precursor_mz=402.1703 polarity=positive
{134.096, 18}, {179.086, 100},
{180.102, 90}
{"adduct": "[M+H]+", "neutral_mass": "401.1627", "formula": "C25H23NO4", "fragments": "180.102 C10H14NO2+; 179.086 C14H11+; 134.096 C9H12N+", "smiles": "CN(C(=O)OCC1c2ccccc2-c2ccccc21)C(Cc1ccccc1)C(=O)O", "instrument": "Orbitrap ID-X", "collision_energy": "NCE 15%"}
